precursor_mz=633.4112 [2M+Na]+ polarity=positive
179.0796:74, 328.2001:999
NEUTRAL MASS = 305.2103
FORMULA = C17H27N3O2
RDBE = 6
SMILES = C(C)(C)C(=O)NCCNC(=O)N(C)Cc1ccc(CC)cc1
INSTRUMENT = Bruker timsTOF Pro 2
COLLISION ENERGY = 20/40/60 eV combined
CCS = 258.9
